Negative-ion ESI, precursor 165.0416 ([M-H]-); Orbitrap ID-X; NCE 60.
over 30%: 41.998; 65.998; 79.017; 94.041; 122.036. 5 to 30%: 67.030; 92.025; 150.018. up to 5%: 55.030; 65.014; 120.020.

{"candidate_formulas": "C6H6N4O2 (-1.2 ppm), C6H14OS2 (+1.6 ppm)", "formula": "C6H6N4O2", "fragments": "150.018 C5H2N4O2-; 41.998 CNO-", "neutral_losses": "CH3 (a methyl radical) to 150.018", "diagnostic_ions": "41.998 = cyanate", "rdbe": "6", "class": "Purines and purine derivatives", "np_class": "Alkaloids; Pseudoalkaloids; Purine alkaloids", "groups": "imidazole, pyrimidine", "name": "3-Methylxanthine", "smiles": "c12nc[nH]c1c(=O)[nH]c(=O)n2C", "reported_from": "Symplegma rubra"}
